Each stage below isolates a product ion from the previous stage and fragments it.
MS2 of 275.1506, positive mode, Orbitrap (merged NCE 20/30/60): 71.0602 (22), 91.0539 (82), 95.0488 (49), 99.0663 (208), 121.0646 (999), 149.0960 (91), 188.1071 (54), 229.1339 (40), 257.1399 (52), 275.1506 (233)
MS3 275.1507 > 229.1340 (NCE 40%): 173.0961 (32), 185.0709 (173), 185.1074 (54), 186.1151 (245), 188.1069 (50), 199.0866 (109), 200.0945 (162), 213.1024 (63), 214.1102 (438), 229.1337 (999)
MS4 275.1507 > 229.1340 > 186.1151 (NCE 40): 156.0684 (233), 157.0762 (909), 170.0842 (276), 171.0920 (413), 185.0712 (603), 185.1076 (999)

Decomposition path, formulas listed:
C14H19N4O2+ -(H2N2O)-> C14H17N2O+ -(C2H3O)-> C12H14N2+
Precursor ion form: [M+H]+. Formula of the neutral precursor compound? C14H18N4O2. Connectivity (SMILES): O(C)c1ccc(CC(C)C(=O)Nc2cn(C)nn2)cc1.
